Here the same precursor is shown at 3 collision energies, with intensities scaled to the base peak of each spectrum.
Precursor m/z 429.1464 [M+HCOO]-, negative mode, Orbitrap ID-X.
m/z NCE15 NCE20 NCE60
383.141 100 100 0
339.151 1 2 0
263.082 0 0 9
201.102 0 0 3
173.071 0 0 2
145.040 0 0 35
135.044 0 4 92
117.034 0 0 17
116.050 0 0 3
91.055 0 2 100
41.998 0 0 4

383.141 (C21H20FN2O4-) dominates at low energy and 91.055 (C7H7-) at high energy.
1. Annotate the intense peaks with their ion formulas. 383.141 C21H20FN2O4-; 135.044 C8H7O2-; 117.034 C8H5O-; 91.055 C7H7-
2. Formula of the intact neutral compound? C21H21FN2O4
3. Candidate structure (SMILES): O=C(Cc1cccc(C(=O)O)c1)NC1CCN(C(=O)c2ccccc2F)CC1
